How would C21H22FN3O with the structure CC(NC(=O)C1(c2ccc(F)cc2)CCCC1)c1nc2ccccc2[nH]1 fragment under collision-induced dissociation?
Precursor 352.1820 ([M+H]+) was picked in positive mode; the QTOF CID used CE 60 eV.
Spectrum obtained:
83.030:3 92.050:9[C6H6N+] 109.045:100[C7H6F+] 119.061:3[C7H7N2+] 145.076:23[C9H9N2+] 163.092:2[C11H12F+]
CCS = 185.8
